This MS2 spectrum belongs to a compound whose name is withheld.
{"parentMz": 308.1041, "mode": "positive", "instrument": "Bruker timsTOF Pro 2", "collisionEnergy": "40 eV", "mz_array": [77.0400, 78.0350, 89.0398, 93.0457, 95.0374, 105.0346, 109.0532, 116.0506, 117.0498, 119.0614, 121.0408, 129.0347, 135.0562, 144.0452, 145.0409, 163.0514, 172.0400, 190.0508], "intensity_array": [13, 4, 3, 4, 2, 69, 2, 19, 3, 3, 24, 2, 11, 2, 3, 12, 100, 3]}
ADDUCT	[M+H]+
NEUTRAL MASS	307.0957
PRECURSOR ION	C17H14N3O3+
FRAGMENTS	172.0400 C10H6NO2+; 121.0408 C6H5N2O+; 105.0346 C7H5O+
DIAGNOSTIC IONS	77.0400 = phenyl
FORMULA	C17H13N3O3
RDBE	13
GROUPS	amide; benzene ring; pyridine
SMILES	O=C(c1cc(-c2ccccc2)on1)N1CCOc2ncccc21
NAME	5-phenyl-3-{1H,2H,3H-pyrido[2,3-b][1,4]oxazine-1-carbonyl}-1,2-oxazole
